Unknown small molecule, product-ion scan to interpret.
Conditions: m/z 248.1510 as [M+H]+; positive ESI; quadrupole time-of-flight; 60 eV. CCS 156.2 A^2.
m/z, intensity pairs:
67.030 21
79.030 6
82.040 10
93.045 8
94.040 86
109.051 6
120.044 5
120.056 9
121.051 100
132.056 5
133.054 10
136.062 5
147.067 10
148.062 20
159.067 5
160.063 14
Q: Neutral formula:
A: C12H17N5O
Q: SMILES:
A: n1cn2ccnc(N3CCC(COCC)C3)c2n1
Q: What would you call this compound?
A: 3-(ethoxymethyl)-1-{[1,2,4]triazolo[4,3-a]pyrazin-8-yl}pyrrolidine
